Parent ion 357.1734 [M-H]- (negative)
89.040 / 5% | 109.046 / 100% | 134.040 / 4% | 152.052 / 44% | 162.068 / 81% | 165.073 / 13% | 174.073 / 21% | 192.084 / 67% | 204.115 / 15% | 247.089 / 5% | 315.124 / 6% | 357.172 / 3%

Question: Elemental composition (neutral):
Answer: C19H23FN4O2
Question: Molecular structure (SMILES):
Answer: Cc1ccc(C(=O)NC2CCC(=O)NC2c2ccnn2C(C)C)cc1F
Question: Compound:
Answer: rac-3-fluoro-4-methyl-N-[(2R,3R)-6-oxo-2-[1-(propan-2-yl)-1H-pyrazol-5-yl]piperidin-3-yl]benzamide
Question: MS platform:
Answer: Bruker timsTOF Pro 2
Question: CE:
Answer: 40 eV
Question: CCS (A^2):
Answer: 190.1
